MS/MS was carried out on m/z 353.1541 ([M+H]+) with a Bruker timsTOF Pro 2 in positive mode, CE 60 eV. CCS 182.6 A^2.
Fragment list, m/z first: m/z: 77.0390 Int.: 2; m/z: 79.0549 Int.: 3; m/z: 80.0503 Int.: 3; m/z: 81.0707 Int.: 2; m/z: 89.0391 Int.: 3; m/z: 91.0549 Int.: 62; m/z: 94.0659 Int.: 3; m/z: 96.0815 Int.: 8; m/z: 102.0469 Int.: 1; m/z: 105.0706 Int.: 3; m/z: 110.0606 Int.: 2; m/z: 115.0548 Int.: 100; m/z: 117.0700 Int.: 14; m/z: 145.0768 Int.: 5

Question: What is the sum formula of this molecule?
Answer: C17H24N2O4S
Question: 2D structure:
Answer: CNC(=O)CC1(O)CCCN(S(=O)(=O)c2ccc(C3CC3)cc2)C1
